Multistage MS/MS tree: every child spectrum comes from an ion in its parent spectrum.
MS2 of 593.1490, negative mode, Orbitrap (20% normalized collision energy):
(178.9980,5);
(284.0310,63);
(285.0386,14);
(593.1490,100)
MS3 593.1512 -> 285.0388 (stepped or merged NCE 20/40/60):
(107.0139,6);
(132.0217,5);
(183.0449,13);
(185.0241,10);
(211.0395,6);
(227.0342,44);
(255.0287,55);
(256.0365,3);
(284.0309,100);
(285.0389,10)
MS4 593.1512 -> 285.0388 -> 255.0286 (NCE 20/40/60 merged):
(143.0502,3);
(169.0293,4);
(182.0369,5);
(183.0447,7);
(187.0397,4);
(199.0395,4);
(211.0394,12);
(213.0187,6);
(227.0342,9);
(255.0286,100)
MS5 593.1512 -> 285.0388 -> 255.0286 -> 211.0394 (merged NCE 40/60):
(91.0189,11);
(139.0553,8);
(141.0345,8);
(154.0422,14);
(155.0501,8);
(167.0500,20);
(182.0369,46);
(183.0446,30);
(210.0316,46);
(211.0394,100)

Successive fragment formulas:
C27H29O15- -(C12H20O9)-> C15H9O6- -(CH2O)-> C14H7O5- -(CO2)-> C13H7O3-
{"adduct": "[M-H]-", "formula": "C27H30O15", "class": "Flavonoids / Flavonoid glycosides", "np_class": "Shikimates and Phenylpropanoids / Flavonoids", "smiles": "CC1OC(OC2C(Oc3cc(O)c4c(=O)c(O)c(-c5ccc(O)cc5)oc4c3)OC(CO)C(O)C2O)C(O)C(O)C1O", "name": "kaempferol-7-O-hexosyl(1-2)deoxyhexoside", "reported_from": "Camellia sinensis"}
